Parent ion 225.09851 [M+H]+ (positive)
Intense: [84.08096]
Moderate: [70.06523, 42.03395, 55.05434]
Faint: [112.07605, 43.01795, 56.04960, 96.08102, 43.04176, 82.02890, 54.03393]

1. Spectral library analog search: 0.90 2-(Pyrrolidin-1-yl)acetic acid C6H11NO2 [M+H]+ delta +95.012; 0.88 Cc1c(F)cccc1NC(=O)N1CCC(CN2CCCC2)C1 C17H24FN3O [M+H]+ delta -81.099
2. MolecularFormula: C9H12N4O3
3. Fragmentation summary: 112.07605 C6H10NO+; 84.08096 C5H10N+; 70.06523 C4H8N+; 55.05434 C4H7+; 43.01795 C2H3O+; 42.03395 C2H4N+
4. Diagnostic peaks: 70.06523 = pyrrolinium (proline/pyrrolidine immonium)
5. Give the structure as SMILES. n1nn(CC(=O)N2CCCC2)cc1C(=O)O
6. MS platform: Orbitrap ID-X
7. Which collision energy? 60% (normalized)
